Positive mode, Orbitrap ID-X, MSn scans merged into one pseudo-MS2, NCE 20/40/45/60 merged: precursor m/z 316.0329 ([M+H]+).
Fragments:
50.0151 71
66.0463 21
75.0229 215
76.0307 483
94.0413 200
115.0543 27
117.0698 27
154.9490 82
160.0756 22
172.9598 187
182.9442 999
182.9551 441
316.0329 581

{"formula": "C16H14BrNO", "name": "2-(2-Bromobenzoyl)-1,2,3,4-tetrahydroisoquinoline", "smiles": "O=C(c1ccccc1Br)N1CCc2ccccc2C1"}
